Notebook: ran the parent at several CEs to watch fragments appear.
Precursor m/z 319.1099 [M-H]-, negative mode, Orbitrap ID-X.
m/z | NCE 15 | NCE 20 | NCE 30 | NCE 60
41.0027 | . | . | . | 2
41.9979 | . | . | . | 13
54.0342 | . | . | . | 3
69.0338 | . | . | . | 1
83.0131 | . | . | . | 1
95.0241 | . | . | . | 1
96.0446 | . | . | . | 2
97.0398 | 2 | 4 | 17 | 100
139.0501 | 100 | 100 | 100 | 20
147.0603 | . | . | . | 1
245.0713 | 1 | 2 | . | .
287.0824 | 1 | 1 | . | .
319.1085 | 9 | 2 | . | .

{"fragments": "41.9979 CNO-", "formula": "C16H17FN2O4", "class": "Halobenzenes", "smiles": "COC(=O)C1C(c2cccc(F)c2)c2c([nH][nH]c2=O)CC1(C)O"}
